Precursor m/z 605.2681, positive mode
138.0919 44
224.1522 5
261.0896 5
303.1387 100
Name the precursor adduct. [2M+H]+. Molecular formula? C13H22N2O4S. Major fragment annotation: 261.0896 C10H17N2O4S+, 138.0919 C8H12NO+. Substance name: 2-methanesulfonyl-2-methyl-N-[1-(2-methylcyclopropyl)-5-oxopyrrolidin-3-yl]propanamide. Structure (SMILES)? CC1CC1N1CC(NC(=O)C(C)(C)S(C)(=O)=O)CC1=O. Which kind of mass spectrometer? Bruker timsTOF Pro 2. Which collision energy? 40 eV. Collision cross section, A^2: 234.1.
